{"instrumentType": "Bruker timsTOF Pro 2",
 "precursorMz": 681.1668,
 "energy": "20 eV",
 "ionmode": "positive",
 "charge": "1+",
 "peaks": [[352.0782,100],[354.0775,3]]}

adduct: [2M+Na]+
formula: C18H16FNO2S
rdbe: 11
